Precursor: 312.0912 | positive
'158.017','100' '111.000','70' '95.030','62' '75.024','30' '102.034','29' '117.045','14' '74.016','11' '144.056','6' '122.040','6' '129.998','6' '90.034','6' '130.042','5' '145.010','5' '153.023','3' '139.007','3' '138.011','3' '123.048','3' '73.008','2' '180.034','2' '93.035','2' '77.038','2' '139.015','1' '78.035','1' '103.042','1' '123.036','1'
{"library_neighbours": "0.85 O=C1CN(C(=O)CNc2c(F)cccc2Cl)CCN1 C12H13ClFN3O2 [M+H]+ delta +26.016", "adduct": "[M+H]+", "candidate_formulas": "C15H13N5OS (-0.5 ppm), C14H15ClFN3O2 (+0.8 ppm), C7H15ClFN9S (-1.4 ppm), C7H12ClF2N9O (+5.7 ppm), C9H18ClN5O3S (+6.5 ppm); 51 CHNOPSFCl formulas within 10 ppm", "formula": "C14H15ClFN3O2", "fragments": "158.017 C7H6ClFN+, 102.034 C7H4N+, 95.030 C6H4F+", "name": "2-chloro-6-fluoro-N-{[5-(oxan-4-yl)-1,2,4-oxadiazol-3-yl]methyl}aniline", "smiles": "Fc1cccc(Cl)c1NCc1noc(C2CCOCC2)n1", "instrument": "Bruker timsTOF Pro 2", "collision_energy": "60 eV", "ccs": "170.3"}
